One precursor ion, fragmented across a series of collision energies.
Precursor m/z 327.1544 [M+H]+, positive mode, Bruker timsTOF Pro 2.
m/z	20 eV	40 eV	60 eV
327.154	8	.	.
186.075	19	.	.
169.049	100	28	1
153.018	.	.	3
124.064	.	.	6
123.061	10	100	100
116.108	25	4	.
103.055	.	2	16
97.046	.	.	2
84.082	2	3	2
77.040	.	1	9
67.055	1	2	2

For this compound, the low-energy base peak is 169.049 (C9H10FS+) and the high-energy base peak is 123.061 (C8H8F+).
FRAGMENTS	186.075 C9H13FNS+, 169.049 C9H10FS+, 123.061 C8H8F+, 116.108 C6H14NO+, 103.055 C8H7+
FORMULA	C16H23FN2O2S
SMILES	COC1CCC(NC(=O)NCc2ccc(F)cc2CSC)C1
